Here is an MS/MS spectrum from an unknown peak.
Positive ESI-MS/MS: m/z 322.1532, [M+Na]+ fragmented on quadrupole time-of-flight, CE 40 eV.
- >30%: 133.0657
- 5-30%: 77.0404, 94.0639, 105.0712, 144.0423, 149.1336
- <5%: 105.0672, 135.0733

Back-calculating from [M+Na]+, 322.1532 - 22.9892 yields a neutral mass of 299.1640 Da.
Accurate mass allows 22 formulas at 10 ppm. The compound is C17H21N3O2 (+2.0 ppm, 9 rings plus double bonds).
The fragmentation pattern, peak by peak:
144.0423 C7H7NNaO+, loss of C10H14N2O
133.0657 C9H9O+, loss of C8H12N3NaO
105.0712 C8H9+, loss of C9H12N3NaO2
94.0639 C6H8N+, loss of C11H13N2NaO2
77.0404 C6H5+, loss of C11H16N3NaO2; phenyl
Record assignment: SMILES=Cc1ccc(C)cc1C(=O)NC(C)(c1noc(C)n1)C1CC1; formula=C17H21N3O2
